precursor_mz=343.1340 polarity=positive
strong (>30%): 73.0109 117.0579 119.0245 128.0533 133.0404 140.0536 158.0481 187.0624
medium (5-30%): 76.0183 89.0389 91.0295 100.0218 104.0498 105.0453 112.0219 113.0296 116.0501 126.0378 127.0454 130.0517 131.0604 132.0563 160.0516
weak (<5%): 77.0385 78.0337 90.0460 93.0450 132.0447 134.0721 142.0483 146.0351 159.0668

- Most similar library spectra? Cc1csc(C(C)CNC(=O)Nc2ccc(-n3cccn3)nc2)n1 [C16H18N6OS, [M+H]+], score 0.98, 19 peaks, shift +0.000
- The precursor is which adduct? [M+H]+
- Molecular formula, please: C16H18N6OS
- Tentative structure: Cc1cnc(C(C)CNC(=O)Nc2ccc(-n3cccn3)nc2)s1
- Instrument: Bruker timsTOF Pro 2
- Energy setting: 60 eV
- Collision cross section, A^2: 185.9
